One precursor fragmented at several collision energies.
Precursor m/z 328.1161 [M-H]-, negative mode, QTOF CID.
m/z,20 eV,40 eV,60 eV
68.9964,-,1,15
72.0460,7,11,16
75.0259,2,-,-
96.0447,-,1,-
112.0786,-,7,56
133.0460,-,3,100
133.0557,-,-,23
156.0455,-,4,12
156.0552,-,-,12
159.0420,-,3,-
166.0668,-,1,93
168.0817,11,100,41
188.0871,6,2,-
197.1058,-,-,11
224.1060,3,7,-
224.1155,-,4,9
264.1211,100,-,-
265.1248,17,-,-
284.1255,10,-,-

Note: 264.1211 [C15H16F2NO-] is the top peak at low CE, replaced by 133.0460 [C9H6F-] once the energy is high.
Fragments	284.1255 C15H17F3NO-; 264.1211 C15H16F2NO-; 168.0817 C12H10N-; 166.0668 C12H8N-; 133.0460 C9H6F-; 112.0786 C6H10NO-; 72.0460 C3H6NO-; 68.9964 CF3-
Formula	C16H18F3NO3
Smiles	CC(C(=O)O)C(=O)NC1CCCC1c1ccccc1C(F)(F)F
